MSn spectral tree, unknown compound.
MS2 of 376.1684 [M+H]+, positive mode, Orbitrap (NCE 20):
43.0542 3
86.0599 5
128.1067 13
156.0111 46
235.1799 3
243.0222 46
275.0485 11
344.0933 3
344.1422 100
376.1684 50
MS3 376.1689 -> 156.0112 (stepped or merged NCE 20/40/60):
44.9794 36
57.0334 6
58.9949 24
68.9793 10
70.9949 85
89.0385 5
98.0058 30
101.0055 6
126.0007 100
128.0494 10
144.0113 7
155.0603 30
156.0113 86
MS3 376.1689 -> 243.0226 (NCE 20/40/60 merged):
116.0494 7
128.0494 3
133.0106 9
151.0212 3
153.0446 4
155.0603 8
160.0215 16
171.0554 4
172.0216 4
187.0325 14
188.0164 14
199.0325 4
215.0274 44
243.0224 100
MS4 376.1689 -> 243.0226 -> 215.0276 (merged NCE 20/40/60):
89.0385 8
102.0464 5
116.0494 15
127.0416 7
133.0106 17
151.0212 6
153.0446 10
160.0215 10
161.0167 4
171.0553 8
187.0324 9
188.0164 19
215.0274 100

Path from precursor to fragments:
C19H26N3O3S+ -(C13H20N2O)-> C6H6NO2S+
C19H26N3O3S+ -(C7H19NO)-> C12H7N2O2S+ -(CO)-> C11H7N2OS+
FORMULA: C19H25N3O3S
SMILES: N(CCC)(CCC)C(=O)c1ccc(NC(=O)c2scnc2COC)cc1
